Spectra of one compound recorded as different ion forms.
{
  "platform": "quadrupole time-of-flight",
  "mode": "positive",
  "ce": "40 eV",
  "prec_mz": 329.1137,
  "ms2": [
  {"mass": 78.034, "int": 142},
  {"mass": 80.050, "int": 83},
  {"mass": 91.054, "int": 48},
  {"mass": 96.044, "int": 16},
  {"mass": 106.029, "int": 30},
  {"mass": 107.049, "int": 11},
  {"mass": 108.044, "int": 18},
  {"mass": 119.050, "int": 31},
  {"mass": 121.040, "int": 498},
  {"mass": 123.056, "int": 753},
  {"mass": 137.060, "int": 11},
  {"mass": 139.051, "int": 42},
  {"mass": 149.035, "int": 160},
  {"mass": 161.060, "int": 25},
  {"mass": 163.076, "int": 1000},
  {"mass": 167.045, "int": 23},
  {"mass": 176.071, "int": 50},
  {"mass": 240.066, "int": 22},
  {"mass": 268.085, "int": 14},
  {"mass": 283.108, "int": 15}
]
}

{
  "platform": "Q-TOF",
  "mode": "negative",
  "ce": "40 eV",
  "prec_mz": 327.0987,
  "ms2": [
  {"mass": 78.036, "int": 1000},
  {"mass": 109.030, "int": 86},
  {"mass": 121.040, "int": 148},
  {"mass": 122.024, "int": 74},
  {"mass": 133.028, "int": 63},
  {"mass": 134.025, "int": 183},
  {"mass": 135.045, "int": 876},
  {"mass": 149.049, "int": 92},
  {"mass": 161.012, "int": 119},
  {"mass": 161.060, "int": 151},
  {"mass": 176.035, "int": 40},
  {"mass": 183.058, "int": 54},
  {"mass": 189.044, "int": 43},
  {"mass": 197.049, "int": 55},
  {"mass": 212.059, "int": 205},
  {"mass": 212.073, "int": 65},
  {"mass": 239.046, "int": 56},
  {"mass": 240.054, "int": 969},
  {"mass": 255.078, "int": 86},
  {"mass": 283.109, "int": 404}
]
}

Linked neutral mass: 328.1064 from 329.1137 as [M+H]+, 328.1060 from 327.0987 as [M-H]-
What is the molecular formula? C17H16N2O5
Determine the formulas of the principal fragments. from the [M-H]- precursor, 283.109 C16H15N2O3-, 240.054 C13H8N2O3-, 135.045 C8H7O2-, 134.025 C7H4NO2-, 78.036 C5H4N-
Output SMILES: CC(NC(=O)c1ccc(C(=O)O)nc1)c1ccc2c(c1)OCCO2
Identity: 5-{[1-(2,3-dihydro-1,4-benzodioxin-6-yl)ethyl]carbamoyl}pyridine-2-carboxylic acid
